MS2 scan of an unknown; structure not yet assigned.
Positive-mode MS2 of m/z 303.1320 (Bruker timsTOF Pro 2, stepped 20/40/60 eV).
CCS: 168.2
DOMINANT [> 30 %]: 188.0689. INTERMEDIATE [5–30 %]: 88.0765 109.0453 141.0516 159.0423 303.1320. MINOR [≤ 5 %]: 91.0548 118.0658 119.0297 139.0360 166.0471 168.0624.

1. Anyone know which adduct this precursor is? [M+H]+
2. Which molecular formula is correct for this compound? C14H17F3N2O2
3. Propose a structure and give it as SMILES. Cc1ccc(C(F)(F)F)cc1NCC(=O)N1CCOCC1
